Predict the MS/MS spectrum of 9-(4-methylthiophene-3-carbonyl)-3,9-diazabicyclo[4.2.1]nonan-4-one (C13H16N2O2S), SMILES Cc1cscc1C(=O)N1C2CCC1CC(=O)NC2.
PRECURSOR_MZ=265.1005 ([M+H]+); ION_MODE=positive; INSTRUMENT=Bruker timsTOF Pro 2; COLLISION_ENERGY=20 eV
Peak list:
(123.092,0.19)(C7H11N2+) (125.006,1.00)(C6H5OS+) (205.079,0.04)(C11H13N2S+) (223.091,0.20)(C11H15N2OS+) (247.091,0.06)(C13H15N2OS+) (248.075,0.05)(C13H14NO2S+) (265.101,0.21)(C13H17N2O2S+)
Collision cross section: 158.5
